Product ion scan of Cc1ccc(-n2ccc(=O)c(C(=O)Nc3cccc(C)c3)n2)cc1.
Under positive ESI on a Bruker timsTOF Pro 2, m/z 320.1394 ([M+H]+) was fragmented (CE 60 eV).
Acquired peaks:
    77.039 4 = C6H5+
    91.055 23 = C7H7+
    103.055 12
    114.035 5 = C8H4N+
    115.043 18 = C8H5N+
    117.058 3 = C8H7N+
    128.050 4
    130.066 26
    142.053 100 = C9H6N2+
    155.061 8 = C10H7N2+
    156.068 4 = C10H8N2+
    185.072 8 = C11H9N2O+
CCS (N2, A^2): 180.8
